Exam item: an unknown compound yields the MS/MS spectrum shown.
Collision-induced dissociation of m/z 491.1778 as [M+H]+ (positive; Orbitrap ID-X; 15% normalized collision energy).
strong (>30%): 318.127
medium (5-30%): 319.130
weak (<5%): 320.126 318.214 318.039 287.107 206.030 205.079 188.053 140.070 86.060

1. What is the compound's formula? C23H30N4O4S2
2. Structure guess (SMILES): CC(=O)NC(C(=O)N1CC(O)CC1C(=O)NCc1ccc(-c2scnc2C)cc1)C(C)(C)S
